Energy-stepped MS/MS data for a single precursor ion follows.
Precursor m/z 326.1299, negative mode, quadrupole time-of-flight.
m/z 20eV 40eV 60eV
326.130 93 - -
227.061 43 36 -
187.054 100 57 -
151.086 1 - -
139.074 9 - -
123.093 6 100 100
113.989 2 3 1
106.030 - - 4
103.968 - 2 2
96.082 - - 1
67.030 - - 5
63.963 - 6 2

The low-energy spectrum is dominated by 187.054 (C7H11N2O2S-), the high-energy spectrum by 123.093 (C7H11N2-).
- Precursor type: [M-H]-
- Assigned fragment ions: 187.054 C7H11N2O2S-; 123.093 C7H11N2-
- Assigned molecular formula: C13H21N5O3S
- SMILES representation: CC(C)(C)c1nc(NS(=O)(=O)c2cn(C(C)CC)cn2)no1
